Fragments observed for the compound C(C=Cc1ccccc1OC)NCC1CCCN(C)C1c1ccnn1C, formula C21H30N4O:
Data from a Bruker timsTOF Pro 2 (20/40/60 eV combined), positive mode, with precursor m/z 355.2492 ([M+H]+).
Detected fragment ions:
91.0547 27 = C7H7+; 95.0608 3 = C5H7N2+; 104.0623 2 = C8H8+; 107.0496 6 = C7H7O+; 115.0546 10 = C9H7+; 117.0703 8 = C9H9+; 119.0860 4 = C9H11+; 131.0496 3 = C9H7O+; 132.0573 7; 147.0809 100 = C10H11O+; 149.1077 6 = C9H13N2+; 180.1499 13 = C10H18N3+
CCS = 185.0
